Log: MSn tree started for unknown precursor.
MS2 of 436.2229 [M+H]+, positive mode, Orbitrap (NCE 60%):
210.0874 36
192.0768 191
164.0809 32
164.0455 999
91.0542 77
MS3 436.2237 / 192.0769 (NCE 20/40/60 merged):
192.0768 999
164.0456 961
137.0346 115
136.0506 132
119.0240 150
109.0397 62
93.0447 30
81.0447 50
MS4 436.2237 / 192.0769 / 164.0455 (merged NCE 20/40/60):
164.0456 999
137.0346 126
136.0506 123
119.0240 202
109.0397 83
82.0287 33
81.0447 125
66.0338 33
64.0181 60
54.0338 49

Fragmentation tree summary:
C25H30N3O4+, minus C16H20O2 gives C9H10N3O2+, minus C2H4 gives C7H6N3O2+
formula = C25H29N3O4
smiles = c1cccc(COc2ccc(C3NC(=O)NC4=C3C(=O)N(CCCOC(C)C)C4)cc2)c1
